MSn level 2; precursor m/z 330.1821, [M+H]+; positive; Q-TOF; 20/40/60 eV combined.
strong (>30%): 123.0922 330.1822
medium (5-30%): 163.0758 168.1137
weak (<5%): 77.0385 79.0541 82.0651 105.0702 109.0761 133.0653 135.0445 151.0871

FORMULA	C18H23N3O3
SMILES	CC(C)(NC(=O)Cc1c(C)nn(C)c1C)c1ccc2c(c1)OCO2
